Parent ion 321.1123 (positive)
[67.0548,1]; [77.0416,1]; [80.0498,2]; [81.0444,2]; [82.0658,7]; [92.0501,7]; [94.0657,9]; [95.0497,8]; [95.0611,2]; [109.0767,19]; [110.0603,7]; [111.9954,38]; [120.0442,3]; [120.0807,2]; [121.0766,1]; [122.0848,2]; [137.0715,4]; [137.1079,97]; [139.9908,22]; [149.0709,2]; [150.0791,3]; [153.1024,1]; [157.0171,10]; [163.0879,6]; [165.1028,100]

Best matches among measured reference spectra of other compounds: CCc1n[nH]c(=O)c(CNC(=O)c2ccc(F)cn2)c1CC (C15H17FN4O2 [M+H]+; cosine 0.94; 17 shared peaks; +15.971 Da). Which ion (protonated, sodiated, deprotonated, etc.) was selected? [M+H]+. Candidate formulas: C15H17ClN4O2 (+3.2 ppm), C14H17N4O3P (+3.7 ppm), C11H22ClFO7 (+3.8 ppm), C9H17F4N4O2P (+7.8 ppm); 67 CHNOPSFCl formulas within 10 ppm. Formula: C15H17ClN4O2. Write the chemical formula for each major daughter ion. 165.1028 C9H13N2O+; 137.1079 C8H13N2+; 111.9954 C5H3ClN+. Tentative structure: c1ccc(Cl)c(C(=O)NCc2c(CC)c(CC)n[nH]c2=O)n1. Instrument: Bruker timsTOF Pro 2. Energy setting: 40 eV. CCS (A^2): 173.4.
